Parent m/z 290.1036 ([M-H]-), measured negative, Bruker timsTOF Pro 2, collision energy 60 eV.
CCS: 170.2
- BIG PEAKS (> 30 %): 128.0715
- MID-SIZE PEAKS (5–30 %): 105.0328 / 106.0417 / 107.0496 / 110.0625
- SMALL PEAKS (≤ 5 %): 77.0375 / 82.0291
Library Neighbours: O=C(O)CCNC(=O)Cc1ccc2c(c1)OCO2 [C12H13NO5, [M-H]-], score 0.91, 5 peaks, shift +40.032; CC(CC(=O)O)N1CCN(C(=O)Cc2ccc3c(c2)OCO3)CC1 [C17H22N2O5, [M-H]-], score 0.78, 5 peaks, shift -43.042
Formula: C15H17NO5
Fragments: 128.0715 C6H10NO2-, 110.0625 C6H8NO-, 107.0496 C7H7O-, 106.0417 C7H6O-, 105.0328 C7H5O-
Smiles: C(=O)(O)C1CCC(NC(=O)Cc2ccc3c(c2)OCO3)C1
